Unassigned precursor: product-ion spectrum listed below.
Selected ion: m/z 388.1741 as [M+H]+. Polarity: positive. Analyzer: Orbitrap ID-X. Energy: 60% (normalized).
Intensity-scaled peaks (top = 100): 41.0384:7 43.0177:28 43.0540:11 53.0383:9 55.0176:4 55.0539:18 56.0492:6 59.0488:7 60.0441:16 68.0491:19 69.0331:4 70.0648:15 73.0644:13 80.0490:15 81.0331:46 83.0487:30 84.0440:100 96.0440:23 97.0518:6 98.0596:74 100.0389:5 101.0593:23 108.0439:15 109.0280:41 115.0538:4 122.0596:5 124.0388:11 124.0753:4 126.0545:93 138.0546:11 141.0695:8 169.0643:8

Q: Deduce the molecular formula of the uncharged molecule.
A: C21H25NO6
Q: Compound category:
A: Organoheterocyclic compounds > Pyranodioxins
Q: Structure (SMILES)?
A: CC(=O)NC1C(Oc2cccc3ccccc23)OC2COC(C)(C)OC2C1O
